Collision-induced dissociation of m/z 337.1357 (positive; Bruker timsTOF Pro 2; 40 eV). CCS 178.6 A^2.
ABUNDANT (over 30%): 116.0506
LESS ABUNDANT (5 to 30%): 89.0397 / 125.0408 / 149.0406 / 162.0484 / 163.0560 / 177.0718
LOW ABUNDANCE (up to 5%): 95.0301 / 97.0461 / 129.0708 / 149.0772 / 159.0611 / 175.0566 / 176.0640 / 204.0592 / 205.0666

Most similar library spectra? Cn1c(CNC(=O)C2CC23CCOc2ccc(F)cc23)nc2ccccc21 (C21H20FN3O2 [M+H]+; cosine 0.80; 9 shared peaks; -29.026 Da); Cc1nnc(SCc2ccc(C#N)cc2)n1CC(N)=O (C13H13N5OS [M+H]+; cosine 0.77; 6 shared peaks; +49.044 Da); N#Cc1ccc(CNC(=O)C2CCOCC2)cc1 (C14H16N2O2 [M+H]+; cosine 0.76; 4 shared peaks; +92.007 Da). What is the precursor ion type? [M+H]+. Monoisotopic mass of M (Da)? 336.1274. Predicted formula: C20H17FN2O2. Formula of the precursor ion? C20H18FN2O2+. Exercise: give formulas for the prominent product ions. 177.0718 C11H10FO+, 149.0406 C9H6FO+, 125.0408 C7H6FO+. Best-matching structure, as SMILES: c12cc(F)ccc1OCCC21CC1C(=O)NCc1ccc(C#N)cc1.
